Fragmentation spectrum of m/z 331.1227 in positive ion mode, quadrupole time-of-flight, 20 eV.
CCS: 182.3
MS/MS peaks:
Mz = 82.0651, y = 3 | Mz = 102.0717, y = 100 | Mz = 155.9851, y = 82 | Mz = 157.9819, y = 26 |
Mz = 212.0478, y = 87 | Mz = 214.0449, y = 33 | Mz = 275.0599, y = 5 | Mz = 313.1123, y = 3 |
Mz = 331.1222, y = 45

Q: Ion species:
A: [M+H]+
Q: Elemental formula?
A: C15H20ClFN2O3
Q: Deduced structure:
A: CC(C)COc1ncc(C(=O)N2CC(F)CC2CO)cc1Cl
